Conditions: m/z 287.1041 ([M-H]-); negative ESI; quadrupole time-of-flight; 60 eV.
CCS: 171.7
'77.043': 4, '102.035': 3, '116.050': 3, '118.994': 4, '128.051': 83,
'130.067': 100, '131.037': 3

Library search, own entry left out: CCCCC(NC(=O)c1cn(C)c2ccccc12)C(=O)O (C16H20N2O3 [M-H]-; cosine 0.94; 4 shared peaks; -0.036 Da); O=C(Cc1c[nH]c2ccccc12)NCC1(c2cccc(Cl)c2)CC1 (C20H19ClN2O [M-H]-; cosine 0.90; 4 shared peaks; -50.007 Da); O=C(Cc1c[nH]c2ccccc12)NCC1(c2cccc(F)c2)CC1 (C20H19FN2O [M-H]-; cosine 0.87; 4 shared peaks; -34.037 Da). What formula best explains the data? C15H16N2O4. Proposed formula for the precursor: C15H15N2O4-. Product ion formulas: 130.067 C9H8N-, 128.051 C9H6N-. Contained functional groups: carboxylic acid; amide; benzene ring; indole; morpholine. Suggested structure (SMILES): Cn1cc(C(=O)N2CCOCC2C(=O)O)c2ccccc21.
